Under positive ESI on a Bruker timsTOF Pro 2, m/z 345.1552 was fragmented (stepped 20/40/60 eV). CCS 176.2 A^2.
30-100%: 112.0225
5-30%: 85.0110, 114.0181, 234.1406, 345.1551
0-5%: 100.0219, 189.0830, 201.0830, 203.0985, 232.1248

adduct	[M+H]+
neutral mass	344.1471
fragments	234.1406 C13H17FN3+; 232.1248 C13H15FN3+; 189.0830 C11H10FN2+; 112.0225 C5H6NS+
formula	C18H21FN4S
groups	tertiary amine, aniline nitrogen, nitrile, benzene ring, pyrrolidine, thiazole, aryl fluoride
smiles	Cc1ncsc1CN(C)CC1CCN(c2cccc(F)c2C#N)C1
name	2-fluoro-6-[3-({methyl[(4-methyl-1,3-thiazol-5-yl)methyl]amino}methyl)pyrrolidin-1-yl]benzonitrile
